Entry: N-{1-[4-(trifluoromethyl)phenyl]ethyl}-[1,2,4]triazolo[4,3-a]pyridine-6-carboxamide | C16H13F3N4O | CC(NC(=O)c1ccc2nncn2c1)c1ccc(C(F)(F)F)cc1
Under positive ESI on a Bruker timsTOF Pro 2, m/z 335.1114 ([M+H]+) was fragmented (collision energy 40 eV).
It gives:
m/z  I(rel)  assignment
93.046  34
108.057  46
118.041  351
120.057  122
146.036  213  C7H4N3O+
148.052  104  C7H6N3O+
163.062  999  C7H7N4O+
188.069  36  C9H9F3N+
335.113  136  C16H14F3N4O+
Collision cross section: 185.5
